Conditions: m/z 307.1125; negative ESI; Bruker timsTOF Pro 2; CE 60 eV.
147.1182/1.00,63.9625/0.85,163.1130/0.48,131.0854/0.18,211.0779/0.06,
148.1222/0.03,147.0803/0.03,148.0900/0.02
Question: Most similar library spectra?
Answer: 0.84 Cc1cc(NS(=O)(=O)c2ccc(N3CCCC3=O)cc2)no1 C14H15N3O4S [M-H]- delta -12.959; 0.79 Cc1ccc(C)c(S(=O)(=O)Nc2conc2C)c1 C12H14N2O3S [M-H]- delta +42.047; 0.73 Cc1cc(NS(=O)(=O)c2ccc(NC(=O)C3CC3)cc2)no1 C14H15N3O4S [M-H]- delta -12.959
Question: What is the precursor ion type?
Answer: [M-H]-
Question: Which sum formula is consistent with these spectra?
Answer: C15H20N2O3S
Question: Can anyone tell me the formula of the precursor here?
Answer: C15H19N2O3S-
Question: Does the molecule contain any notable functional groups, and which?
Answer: sulfonamide; benzene ring
Question: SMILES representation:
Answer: Cc1oncc1NS(=O)(=O)c1cc(C(C)(C)C)ccc1C
Question: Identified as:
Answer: 5-tert-butyl-2-methyl-N-(5-methyl-1,2-oxazol-4-yl)benzene-1-sulfonamide
